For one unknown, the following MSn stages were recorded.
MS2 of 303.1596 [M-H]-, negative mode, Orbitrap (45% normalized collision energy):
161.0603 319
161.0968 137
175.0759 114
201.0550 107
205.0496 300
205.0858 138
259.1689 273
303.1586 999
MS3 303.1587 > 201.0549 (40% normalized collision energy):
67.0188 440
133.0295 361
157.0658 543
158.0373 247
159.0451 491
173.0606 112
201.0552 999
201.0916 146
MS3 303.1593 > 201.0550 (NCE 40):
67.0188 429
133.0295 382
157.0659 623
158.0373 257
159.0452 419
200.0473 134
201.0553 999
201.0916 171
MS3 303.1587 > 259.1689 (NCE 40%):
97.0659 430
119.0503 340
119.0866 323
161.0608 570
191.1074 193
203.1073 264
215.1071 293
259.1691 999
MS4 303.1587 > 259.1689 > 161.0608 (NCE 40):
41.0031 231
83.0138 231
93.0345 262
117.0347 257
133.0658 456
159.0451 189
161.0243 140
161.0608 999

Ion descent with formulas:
C18H23O4- -(C6H14O)-> C12H9O3-
C18H23O4- -(C6H14O)-> C12H9O3-
C18H23O4- -(CO2)-> C17H23O2- -(C7H14)-> C10H9O2-
1. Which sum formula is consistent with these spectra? C18H24O4
2. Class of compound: Benzene and substituted derivatives / Benzoic acids and derivatives
3. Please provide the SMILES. CC=CCCC1Cc2cc(O)c(CCCC)c(O)c2C(=O)O1
4. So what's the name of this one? (R)-7-butyl-6,8-dihydroxy-3-[(3E)-pent-3-en-1-yl]-3,4-dihydroisochromen-1-one
5. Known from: Crassocephalum crepidioides
